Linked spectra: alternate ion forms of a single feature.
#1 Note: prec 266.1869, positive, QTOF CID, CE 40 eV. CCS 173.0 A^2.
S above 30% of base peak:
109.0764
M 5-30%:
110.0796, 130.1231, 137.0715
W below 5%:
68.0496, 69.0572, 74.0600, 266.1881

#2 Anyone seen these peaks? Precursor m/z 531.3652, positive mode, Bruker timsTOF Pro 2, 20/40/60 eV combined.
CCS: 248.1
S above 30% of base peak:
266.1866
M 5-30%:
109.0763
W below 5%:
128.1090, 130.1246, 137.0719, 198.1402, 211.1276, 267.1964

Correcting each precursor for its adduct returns 265.1796 from 266.1869 as [M+H]+, 265.1790 from 531.3652 as [2M+H]+.
Question: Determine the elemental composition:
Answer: C14H23N3O2
Question: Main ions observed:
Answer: from the [2M+H]+ precursor, 266.1866 C14H24N3O2+, 130.1246 C7H16NO+, 109.0763 C6H9N2+
Question: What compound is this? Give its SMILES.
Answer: Cc1n[nH]c(C)c1CC(=O)N1CCOC(C(C)C)C1
